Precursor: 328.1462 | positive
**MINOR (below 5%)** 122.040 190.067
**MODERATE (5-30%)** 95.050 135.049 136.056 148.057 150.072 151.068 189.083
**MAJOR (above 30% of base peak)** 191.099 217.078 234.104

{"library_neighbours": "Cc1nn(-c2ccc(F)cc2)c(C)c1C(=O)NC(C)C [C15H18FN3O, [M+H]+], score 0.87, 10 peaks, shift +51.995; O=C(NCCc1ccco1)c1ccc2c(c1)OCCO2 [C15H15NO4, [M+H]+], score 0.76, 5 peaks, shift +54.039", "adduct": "[M+H]+", "candidate_formulas": "C15H19F2N3O3 (-1.6 ppm), C18H18FN3O2 (+1.9 ppm), C16H23FNO3P (-3.2 ppm), C10H17N9O4 (-4.4 ppm), C11H23FN3O5P (+9.1 ppm); 42 CHNOPSFCl formulas within 10 ppm", "formula": "C18H18FN3O2", "fragments": "234.104 C12H13FN3O+; 217.078 C12H10FN2O+; 191.099 C11H12FN2+; 189.083 C11H10FN2+", "rdbe": "11", "smiles": "Cc1nn(-c2ccc(F)cc2)c(C)c1C(=O)NC(C)c1ccco1", "instrument": "Bruker timsTOF Pro 2", "collision_energy": "40 eV", "ccs": "182.5"}
